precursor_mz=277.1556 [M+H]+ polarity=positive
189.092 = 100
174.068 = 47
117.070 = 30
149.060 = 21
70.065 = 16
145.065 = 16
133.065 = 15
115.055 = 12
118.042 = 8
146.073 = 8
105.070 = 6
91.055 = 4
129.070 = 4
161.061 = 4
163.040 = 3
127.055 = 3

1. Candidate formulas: C15H20N2O3 (+3.4 ppm), C13H22F2N2S (+4.2 ppm), C15H20F4 (-6.5 ppm); 15 CHNOPSFCl formulas within 10 ppm
2. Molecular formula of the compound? C15H20N2O3
3. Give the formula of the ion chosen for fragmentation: C15H21N2O3+
4. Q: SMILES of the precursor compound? CCNC(=O)N1CCCC1c1cccc2c1OCCO2
5. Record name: 2-(2,3-dihydro-1,4-benzodioxin-5-yl)-N-ethylpyrrolidine-1-carboxamide
6. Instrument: Bruker timsTOF Pro 2
7. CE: 40 eV
8. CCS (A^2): 161.7
